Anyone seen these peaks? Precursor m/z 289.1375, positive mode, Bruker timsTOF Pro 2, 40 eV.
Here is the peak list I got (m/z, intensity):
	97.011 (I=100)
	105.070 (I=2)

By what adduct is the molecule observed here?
[M+H]+
So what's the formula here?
C16H20N2OS
Which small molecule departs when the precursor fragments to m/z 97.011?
C11H16N2O
Proposed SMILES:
O=C(C(C)N)N(CCc1ccccc1)Cc1cccs1
Compound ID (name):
2-amino-N-(2-phenylethyl)-N-[(thiophen-2-yl)methyl]propanamide
